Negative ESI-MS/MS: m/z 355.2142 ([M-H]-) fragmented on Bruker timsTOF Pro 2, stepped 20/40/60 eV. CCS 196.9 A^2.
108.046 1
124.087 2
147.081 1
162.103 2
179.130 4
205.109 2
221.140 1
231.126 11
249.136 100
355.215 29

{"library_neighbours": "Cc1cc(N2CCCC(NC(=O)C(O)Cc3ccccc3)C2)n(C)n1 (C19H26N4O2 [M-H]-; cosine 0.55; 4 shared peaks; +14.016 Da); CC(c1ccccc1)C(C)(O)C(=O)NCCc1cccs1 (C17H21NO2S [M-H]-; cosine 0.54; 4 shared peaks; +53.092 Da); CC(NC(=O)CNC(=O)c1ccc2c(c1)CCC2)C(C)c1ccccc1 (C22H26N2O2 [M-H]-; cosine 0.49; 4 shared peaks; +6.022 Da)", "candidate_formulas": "C20H28N4O2 (+0.7 ppm), C19H32O6 (+4.5 ppm), C13H33N4O5P (+7.4 ppm), C18H27F3N4 (+7.6 ppm); 33 CHNOPSFCl formulas within 10 ppm", "formula": "C20H28N4O2", "rdbe": "9", "groups": "amide, alcohol, benzene ring", "smiles": "CC(C)c1nc2n(n1)CC(NC(=O)C(C)(O)C(C)c1ccccc1)CC2"}
